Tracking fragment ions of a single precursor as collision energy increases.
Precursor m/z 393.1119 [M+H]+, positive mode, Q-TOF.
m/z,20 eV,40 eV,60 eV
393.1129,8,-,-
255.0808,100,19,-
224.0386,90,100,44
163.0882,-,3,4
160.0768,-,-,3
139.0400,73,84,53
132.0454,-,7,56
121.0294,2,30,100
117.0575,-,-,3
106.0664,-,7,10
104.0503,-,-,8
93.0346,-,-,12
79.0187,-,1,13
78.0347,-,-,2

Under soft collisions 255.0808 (C11H15N2O3S+) leads; under hard collisions 121.0294 (C7H5O2+) leads.
Q: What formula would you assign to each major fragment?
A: 255.0808 C11H15N2O3S+, 224.0386 C10H10NO3S+, 139.0400 C7H7O3+, 132.0454 C8H6NO+, 121.0294 C7H5O2+, 106.0664 C7H8N+, 93.0346 C6H5O+, 79.0187 C5H3O+
Q: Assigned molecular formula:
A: C18H20N2O6S
Q: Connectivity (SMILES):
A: Cc1oc(CN(C)C(=O)c2ccc(N3CCCS3(=O)=O)cc2)cc1C(=O)O
